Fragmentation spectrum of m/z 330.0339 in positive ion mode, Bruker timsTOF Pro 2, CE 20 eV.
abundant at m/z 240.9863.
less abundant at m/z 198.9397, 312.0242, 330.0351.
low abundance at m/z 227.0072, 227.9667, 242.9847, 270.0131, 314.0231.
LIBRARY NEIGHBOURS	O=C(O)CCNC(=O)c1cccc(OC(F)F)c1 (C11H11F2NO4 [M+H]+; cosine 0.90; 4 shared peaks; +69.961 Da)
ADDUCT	[M+H]+
FORMULA	C13H16BrNO4
FRAGMENTS	312.0242 C13H15BrNO3+, 240.9863 C10H10BrO2+, 198.9397 C7H4BrO2+
RDBE	6
SMILES	CC(C)Oc1cc(Br)cc(C(=O)NCCC(=O)O)c1
